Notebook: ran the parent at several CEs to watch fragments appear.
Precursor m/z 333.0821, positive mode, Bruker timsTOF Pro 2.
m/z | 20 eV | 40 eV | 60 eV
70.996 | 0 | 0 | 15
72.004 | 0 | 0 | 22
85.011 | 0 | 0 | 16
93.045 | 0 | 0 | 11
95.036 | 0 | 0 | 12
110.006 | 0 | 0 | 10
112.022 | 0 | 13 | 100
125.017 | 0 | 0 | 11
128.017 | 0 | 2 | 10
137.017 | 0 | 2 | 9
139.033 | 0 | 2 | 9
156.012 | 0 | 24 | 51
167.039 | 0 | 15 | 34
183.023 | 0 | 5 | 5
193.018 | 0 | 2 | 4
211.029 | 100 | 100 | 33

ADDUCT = [M+H]+
FRAGMENTS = 128.017 C5H6NOS+, 110.006 C5H4NS+
FORMULA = C15H13FN4O2S
NAME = 1-(3-fluorophenyl)ethyl 4-methyl-2-(4H-1,2,4-triazol-3-yl)-1,3-thiazole-5-carboxylate
SMILES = Cc1nc(-c2nnc[nH]2)sc1C(=O)OC(C)c1cccc(F)c1
